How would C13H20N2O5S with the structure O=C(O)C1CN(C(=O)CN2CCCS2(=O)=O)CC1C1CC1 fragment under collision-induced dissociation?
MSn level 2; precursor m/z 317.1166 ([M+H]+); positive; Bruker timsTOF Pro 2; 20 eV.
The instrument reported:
134.027 948 C4H8NO2S+
138.092 33 C8H12NO+
150.092 41 C9H12NO+
156.102 38 C8H14NO2+
168.102 58 C9H14NO2+
178.087 69 C10H12NO2+
191.049 29 C6H11N2O3S+
271.111 34 C12H19N2O3S+
299.106 226 C13H19N2O4S+
317.116 999 C13H21N2O5S+
CCS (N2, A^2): 172.1
